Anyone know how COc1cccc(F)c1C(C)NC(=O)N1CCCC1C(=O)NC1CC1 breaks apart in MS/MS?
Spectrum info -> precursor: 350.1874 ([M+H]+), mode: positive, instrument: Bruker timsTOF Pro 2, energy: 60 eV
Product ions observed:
peak_list = [(70.066,91.1,"C4H8N+"),(97.047,20.1,"C6H6F+"),(101.037,19.2,"C8H5+"),(103.056,100.0),(120.037,36.8,"C8H5F+"),(121.047,28.2),(122.085,33.5),(124.063,12.7,"C6H8N2O+"),(153.069,12.6),(236.087,5.4),(275.124,3.3)]
